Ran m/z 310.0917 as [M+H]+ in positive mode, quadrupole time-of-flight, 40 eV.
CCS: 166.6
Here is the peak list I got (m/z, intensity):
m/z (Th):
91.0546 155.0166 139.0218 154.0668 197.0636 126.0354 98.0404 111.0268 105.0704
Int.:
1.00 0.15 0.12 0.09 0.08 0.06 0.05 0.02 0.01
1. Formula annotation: C15H16FNO3S
2. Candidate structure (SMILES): Cc1cccc(S(=O)(=O)CCCn2cc(F)ccc2=O)c1
